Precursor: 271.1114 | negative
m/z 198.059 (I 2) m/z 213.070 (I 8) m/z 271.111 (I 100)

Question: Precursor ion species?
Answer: [M-H]-
Question: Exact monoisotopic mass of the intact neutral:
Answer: 272.1195
Question: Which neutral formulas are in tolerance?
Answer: C10H22F2N2S2 (-2.1 ppm), C12H20N2O3S (-2.9 ppm), C10H14F2N6O (-3.8 ppm), C12H17F5O (-4.7 ppm); 13 CHNOPSFCl formulas within 5 ppm
Question: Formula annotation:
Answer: C12H20N2O3S
Question: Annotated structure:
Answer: CC(O)CNS(=O)(=O)c1ccc(C(C)(C)C)nc1
Question: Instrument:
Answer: Orbitrap ID-X
Question: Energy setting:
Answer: 20% (normalized)
